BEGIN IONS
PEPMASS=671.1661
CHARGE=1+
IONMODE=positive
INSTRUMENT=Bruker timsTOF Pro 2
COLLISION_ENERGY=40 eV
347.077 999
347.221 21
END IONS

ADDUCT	[2M+Na]+
FORMULA	C15H17ClN2O4
